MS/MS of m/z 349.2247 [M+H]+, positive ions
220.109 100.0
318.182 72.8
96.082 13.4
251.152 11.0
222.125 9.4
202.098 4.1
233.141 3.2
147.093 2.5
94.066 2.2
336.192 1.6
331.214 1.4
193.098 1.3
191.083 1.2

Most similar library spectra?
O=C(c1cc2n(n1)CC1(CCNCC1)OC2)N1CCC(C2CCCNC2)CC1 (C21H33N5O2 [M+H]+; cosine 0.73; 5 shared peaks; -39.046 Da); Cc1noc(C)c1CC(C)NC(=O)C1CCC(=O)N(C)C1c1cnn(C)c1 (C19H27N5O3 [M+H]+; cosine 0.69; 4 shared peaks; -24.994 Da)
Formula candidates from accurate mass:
C18H28N4O3 (+3.7 ppm), C13H29ClN8O (+6.1 ppm), C18H31ClF2N2 (+8.7 ppm); 20 CHNOPSFCl formulas within 10 ppm
Candidate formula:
C18H28N4O3
Give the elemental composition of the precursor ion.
C18H29N4O3+
Annotate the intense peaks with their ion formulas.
318.182 C17H24N3O3+; 251.152 C12H19N4O2+; 233.141 C12H17N4O+; 222.125 C11H16N3O2+; 220.109 C11H14N3O2+; 202.098 C11H12N3O+; 96.082 C6H10N+
Unsaturation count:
7
What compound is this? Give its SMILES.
C12(CCN(C(=O)CC(C)(C)C)CC1)Cn1nc(C(=O)NC)cc1CO2
Which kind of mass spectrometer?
Bruker timsTOF Pro 2
Energy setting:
40 eV
